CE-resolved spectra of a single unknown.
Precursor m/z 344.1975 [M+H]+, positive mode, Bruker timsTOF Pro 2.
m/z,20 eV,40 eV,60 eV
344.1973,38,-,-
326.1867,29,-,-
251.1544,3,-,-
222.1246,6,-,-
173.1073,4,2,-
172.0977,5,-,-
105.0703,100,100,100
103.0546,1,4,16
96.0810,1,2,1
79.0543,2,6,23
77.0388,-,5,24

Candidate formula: C19H25N3O3
Which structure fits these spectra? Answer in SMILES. Cc1ccccc1COCC(=O)NC1CC(Cn2cccn2)CC1O
